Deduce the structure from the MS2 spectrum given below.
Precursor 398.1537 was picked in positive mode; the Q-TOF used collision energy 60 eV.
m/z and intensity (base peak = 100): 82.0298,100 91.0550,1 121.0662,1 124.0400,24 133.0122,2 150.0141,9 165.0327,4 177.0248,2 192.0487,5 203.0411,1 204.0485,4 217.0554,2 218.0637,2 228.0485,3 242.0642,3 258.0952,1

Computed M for [M+H]+: 398.1537 - 1.0073 = 397.1464
Of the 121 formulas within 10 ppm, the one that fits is C21H23N3O3S (+1.0 ppm, RDBE 12).
Interpretation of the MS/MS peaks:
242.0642 C14H12NOS+, loss of C7H12N2O2
204.0485 C11H10NOS+, loss of C10H14N2O2
192.0487 C10H10NOS+, loss of C11H14N2O2
124.0400 C6H6NO2+, loss of C15H18N2OS
82.0298 C4H4NO+, loss of C17H20N2O2S
Fragment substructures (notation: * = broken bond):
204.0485 *C(*)c1nc(-c2ccccc2OC)cs1
192.0487 *c1nc(-c2ccccc2OC)cs1
124.0400 *C(=O)c1c(C)noc1C
The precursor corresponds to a C21H23N3O3S species with structure c1(OC)ccccc1-c1csc(C2CCN(C(=O)c3c(C)noc3C)CC2)n1.
